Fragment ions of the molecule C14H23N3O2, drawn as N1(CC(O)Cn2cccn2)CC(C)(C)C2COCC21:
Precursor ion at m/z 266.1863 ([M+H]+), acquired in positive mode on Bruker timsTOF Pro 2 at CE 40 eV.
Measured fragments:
tall (30-100%) at m/z 125.0715,154.1232.
medium (5-30%) at m/z 69.0455,81.0454,107.0612,180.1387,198.1496.
short (0-5%) at m/z 95.0611,110.0969,124.1125.
Collision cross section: 157.0
